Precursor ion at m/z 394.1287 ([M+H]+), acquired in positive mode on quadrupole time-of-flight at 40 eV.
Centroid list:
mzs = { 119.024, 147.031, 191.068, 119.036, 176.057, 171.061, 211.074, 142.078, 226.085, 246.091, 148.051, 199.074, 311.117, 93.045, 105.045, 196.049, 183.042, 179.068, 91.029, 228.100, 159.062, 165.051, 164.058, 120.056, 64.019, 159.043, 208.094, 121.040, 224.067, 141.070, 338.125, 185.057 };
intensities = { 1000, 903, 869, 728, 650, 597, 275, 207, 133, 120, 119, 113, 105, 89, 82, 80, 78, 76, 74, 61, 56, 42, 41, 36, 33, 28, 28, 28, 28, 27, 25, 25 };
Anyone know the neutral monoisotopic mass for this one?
393.1213
What's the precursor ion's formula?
C18H16F4N5O+
Candidate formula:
C18H15F4N5O
How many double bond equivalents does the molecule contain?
12
Which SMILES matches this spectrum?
n1nc2nc(C(=O)N3CCC(F)(c4ccccc4C(F)(F)F)CC3)ccc2[nH]1
Identity:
4-fluoro-1-{1H-[1,2,3]triazolo[4,5-b]pyridine-5-carbonyl}-4-[2-(trifluoromethyl)phenyl]piperidine
